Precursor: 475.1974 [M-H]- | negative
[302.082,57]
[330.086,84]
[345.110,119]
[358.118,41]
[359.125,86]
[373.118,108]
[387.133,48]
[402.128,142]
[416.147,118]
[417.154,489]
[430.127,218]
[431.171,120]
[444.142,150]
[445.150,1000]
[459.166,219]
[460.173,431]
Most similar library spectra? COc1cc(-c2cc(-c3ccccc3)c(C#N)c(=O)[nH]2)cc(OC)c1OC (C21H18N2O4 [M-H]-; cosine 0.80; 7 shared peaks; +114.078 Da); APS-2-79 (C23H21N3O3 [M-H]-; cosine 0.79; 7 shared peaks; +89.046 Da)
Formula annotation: C26H28N4O5
Mass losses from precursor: CH3 (a methyl radical) to 460.173
Predicted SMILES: COCCCNC(=O)c1cc(-c2ccc(OC)c(OC)c2)nc2n[nH]c(-c3ccc(OC)cc3)c12
So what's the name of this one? 6-(3,4-dimethoxyphenyl)-3-(4-methoxyphenyl)-N-(3-methoxypropyl)-2H-pyrazolo[3,4-b]pyridine-4-carboxamide
Instrument: Orbitrap ID-X
Which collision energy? NCE 45%
